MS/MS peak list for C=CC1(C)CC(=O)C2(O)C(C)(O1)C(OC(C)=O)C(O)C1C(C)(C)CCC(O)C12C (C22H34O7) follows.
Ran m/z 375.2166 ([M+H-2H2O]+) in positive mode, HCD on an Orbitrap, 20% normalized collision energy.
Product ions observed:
m/z 83.0489 intensidad 0.50 "C5H7O+"
m/z 95.0490 intensidad 0.96 "C6H7O+"
m/z 113.0960 intensidad 0.14 "C7H13O+"
m/z 175.1482 intensidad 0.14
m/z 191.1432 intensidad 0.31 "C13H19O+"
m/z 201.1279 intensidad 1.00 "C14H17O+"
m/z 233.1541 intensidad 0.12 "C15H21O2+"
m/z 315.1969 intensidad 0.21 "C20H27O3+"
